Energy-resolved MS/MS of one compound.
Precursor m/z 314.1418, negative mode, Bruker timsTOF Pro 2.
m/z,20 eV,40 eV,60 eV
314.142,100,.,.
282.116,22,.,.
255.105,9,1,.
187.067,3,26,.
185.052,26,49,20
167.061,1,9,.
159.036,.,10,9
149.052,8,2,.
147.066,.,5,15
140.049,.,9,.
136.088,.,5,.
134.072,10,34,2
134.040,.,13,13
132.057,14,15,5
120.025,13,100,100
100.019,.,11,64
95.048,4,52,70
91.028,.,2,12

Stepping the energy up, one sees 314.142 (C16H17FN5O-) lose its lead to 120.025 (C7H3FN-).
1. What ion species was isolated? [M-H]-
2. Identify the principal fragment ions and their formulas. 282.116 C15H13FN5-, 187.067 C11H8FN2-, 185.052 C11H6FN2-, 159.036 C9H4FN2-, 147.066 C7H7N4-, 134.072 C7H8N3-, 134.040 C8H5FN-, 132.057 C7H6N3-
3. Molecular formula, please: C16H18FN5O
4. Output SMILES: COC1CC(c2nc(C)n[nH]2)N(Cc2ccc(C#N)c(F)c2)C1
